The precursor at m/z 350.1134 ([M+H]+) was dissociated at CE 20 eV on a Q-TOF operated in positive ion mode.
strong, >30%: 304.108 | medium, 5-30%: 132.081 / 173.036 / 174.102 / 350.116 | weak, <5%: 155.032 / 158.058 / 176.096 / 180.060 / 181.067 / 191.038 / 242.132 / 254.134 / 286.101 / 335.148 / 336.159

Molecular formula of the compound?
C19H15N3O4
Proper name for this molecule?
2-(4-oxo-3,4-dihydrophthalazine-1-amido)-2,3-dihydro-1H-indene-2-carboxylic acid
Proposed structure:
n1[nH]c(=O)c2ccccc2c1C(=O)NC1(C(=O)O)Cc2ccccc2C1
